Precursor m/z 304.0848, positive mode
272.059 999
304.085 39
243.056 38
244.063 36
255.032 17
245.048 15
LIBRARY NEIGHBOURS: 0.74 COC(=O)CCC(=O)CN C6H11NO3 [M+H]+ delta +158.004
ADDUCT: [M+H]+
CANDIDATE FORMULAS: C15H14ClN3O2 (+0.2 ppm), C14H14N3O3P (+0.8 ppm), C12H15ClFN3O3 (-3.5 ppm), C9H18FNO7S (-4.2 ppm), C10H14ClF4N3O (+4.5 ppm); 21 CHNOPSFCl formulas within 5 ppm
FORMULA: C15H14ClN3O2
NEUTRAL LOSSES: CH4O (methanol) to 272.059
RDBE: 10
GROUPS: methoxy, benzene ring, furan, pyrimidine, aryl chloride
SMILES: COC(CNc1ncnc2ccc(Cl)cc12)c1ccco1
INSTRUMENT: Orbitrap ID-X
COLLISION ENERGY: 20% (normalized)
